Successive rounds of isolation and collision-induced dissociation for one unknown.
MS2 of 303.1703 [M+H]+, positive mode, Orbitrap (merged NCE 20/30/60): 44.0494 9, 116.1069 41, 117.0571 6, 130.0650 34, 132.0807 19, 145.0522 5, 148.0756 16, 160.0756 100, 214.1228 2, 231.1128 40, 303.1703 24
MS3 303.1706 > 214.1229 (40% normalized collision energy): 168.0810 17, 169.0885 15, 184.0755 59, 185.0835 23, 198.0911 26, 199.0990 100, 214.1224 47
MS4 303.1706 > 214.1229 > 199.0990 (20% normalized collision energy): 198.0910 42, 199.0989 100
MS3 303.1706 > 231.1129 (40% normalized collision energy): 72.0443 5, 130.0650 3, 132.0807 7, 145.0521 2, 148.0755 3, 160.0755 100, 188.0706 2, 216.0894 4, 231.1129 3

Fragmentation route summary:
C17H23N2O3+ -(C4H8O)-> C13H15N2O2+
Q: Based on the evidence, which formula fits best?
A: C17H22N2O3
Q: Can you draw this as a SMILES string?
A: c1cc(OC)c2c(CC(=O)N3CCOCC3(C)C)c[nH]c2c1
